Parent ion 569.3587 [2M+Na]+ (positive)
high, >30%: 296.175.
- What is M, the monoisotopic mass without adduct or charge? 273.1841
- Molecular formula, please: C16H23N3O
- Formula, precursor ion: C32H46N6NaO2+
- Instrument: Bruker timsTOF Pro 2
- Collision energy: 40 eV
- Collision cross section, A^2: 232.5
